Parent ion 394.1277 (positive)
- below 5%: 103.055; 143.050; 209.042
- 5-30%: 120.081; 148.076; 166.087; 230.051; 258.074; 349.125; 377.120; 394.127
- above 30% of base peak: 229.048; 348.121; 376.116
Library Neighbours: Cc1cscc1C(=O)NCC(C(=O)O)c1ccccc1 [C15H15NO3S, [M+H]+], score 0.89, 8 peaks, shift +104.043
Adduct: [M+H]+
Formula: C20H18F3NO4
Neutral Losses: H2O (water) to 376.116; CH2O2 (formic acid (or H2O + CO)) to 348.121
Smiles: O=C(O)C(CNC(=O)C1CC1c1ccccc1OC(F)(F)F)c1ccccc1
Name: 2-phenyl-3-({2-[2-(trifluoromethoxy)phenyl]cyclopropyl}formamido)propanoic acid
Instrument: Bruker timsTOF Pro 2
Collision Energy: 20 eV
